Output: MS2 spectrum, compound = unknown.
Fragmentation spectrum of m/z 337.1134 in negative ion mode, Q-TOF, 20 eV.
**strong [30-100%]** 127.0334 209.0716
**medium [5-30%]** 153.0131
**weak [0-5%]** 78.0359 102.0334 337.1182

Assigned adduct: [M-H]-. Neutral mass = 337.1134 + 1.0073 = 338.1207 Da.
Mass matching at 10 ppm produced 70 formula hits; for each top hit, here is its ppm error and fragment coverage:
C10H20ClFN8S +0.8 ppm, 100%
C18H18N4OS +1.6 ppm, 100%
C15H16F2N4O3 +4.8 ppm, 100%
Tie-break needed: C18H18N4OS = C15H16F2N4O3 on fragment coverage. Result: C18H18N4OS (+1.6 ppm, RDBE 12).
Assign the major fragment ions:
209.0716 C13H9N2O-, loss of C5H8N2S
153.0131 C6H5N2OS-, loss of C12H12N2
127.0334 C5H7N2S-, loss of C13H10N2O
Substructure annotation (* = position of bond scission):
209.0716 *C(=O)NC(c1ccccc1)c1ccncc1
153.0131 *C(=O)NCc1csc(C)n1
127.0334 *NCc1csc(C)n1
Identified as Cc1nc(CNC(=O)NC(c2ccccc2)c2ccncc2)cs1 (molecular formula C18H18N4OS).
